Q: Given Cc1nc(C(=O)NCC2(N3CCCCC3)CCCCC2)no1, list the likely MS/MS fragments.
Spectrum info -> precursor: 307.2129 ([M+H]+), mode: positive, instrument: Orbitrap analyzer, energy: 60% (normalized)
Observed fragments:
**+ 0-5%** 44.0129 [CH2NO+] 55.0539 [C4H7+] 98.0345 [C3H4N3O+] 110.0961 [C7H12N+] 117.0566 130.0645
**++ 5-30%** 43.0177 [C2H3O+] 67.0539 [C5H7+] 69.0695 [C5H9+] 93.0695 [C7H9+]
**+++ 30-100%** 86.0960 [C5H12N+] 95.0851 [C7H11+]
